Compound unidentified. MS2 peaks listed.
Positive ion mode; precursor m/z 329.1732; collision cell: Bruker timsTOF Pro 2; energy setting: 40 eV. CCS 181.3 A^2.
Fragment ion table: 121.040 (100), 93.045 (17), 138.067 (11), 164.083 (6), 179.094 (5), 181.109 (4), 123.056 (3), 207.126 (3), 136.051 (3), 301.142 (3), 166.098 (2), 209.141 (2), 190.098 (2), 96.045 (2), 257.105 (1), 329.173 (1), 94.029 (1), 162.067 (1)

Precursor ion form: [M+H]+
Neutral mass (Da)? 328.1648
Proposed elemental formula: C16H20N6O2
Q: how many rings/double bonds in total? 10
Give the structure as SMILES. n1cncc(C(=O)N2CCN(c3nccc(OCC)n3)CC2)c1C
